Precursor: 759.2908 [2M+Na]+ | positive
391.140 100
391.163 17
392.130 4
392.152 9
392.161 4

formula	C18H25ClN2O4
instrument	Bruker timsTOF Pro 2
collision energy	20 eV
ccs	267.9
